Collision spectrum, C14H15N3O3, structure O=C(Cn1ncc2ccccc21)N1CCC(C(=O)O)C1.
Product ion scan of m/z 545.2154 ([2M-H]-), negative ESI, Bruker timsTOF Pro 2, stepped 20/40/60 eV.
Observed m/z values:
114.0560 = 15 "C5H8NO2-" | 131.0609 = 14 "C8H7N2-" | 228.1148 = 22 "C13H14N3O-" | 272.1039 = 100 "C14H14N3O3-"
